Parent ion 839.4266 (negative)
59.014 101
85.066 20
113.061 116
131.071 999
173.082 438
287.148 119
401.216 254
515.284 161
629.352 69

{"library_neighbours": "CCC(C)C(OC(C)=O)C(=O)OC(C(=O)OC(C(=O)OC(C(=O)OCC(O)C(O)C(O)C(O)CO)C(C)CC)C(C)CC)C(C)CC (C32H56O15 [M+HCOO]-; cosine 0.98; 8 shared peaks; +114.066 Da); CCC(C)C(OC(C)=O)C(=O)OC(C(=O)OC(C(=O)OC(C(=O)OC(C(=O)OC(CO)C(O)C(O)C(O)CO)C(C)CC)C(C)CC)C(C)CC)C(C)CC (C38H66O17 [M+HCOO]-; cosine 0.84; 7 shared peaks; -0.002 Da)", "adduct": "[M+HCOO]-", "formula": "C38H66O17", "diagnostic_ions": "59.014 = acetate or sugar cross-ring ion", "rdbe": "6", "class": "Carboxylic acids and derivatives / Hexacarboxylic acids and derivatives", "groups": "ester; alcohol", "smiles": "CCC(C)C(OC(C)=O)C(=O)OC(C(=O)OC(C(=O)OC(C(=O)OC(C(=O)OCC(O)C(O)C(O)C(O)CO)C(C)CC)C(C)CC)C(C)CC)C(C)CC", "instrument": "Orbitrap ID-X", "collision_energy": "stepped or merged NCE 15/20/60"}
